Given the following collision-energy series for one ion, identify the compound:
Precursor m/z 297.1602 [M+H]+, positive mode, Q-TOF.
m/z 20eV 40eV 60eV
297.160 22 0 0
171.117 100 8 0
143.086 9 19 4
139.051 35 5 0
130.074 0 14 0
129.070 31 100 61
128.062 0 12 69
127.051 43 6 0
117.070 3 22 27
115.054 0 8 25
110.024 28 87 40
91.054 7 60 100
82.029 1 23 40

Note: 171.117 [C13H15+] is the top peak at low CE, replaced by 91.054 [C7H7+] once the energy is high.
Formula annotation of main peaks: 171.117 C13H15+; 143.086 C11H11+; 139.051 C6H7N2O2+; 129.070 C10H9+; 128.062 C10H8+; 127.051 C5H7N2O2+; 117.070 C9H9+; 115.054 C9H7+. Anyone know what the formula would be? C18H20N2O2. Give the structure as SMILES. C1CCCC2CN(C(=O)Cc3ccon3)C12c1ccccc1.
